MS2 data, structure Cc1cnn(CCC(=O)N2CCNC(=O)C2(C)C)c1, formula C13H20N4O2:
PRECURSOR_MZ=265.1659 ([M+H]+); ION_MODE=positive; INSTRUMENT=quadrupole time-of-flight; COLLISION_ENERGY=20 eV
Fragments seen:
83.061:21[C4H7N2+] 98.060:5[C5H8NO+] 112.076:3[C6H10NO+] 137.071:100[C7H9N2O+] 155.118:13[C8H15N2O+] 183.113:34[C9H15N2O2+] 265.166:11[C13H21N4O2+]
Collision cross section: 164.5
